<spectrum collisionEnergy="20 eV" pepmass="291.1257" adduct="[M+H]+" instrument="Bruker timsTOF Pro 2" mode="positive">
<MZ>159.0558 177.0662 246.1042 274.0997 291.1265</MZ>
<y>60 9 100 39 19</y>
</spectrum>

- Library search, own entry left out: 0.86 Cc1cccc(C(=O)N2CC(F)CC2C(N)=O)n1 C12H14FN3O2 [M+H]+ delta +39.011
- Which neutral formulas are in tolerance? C14H15FN4O2 (+1.8 ppm), C17H22S2 (+7.3 ppm), C9H18N6O3S (+8.0 ppm), C10H21ClF2N2O3 (-8.5 ppm); 31 CHNOPSFCl formulas within 10 ppm
- What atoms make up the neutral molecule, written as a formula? C14H15FN4O2
- Formula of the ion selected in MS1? C14H16FN4O2+
- Identify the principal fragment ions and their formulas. 274.0997 C14H13FN3O2+, 246.1042 C13H13FN3O+, 159.0558 C9H7N2O+
- Unsaturation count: 9
- Can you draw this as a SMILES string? Cc1ccn2cc(C(=O)N3CC(F)CC3C(N)=O)nc2c1
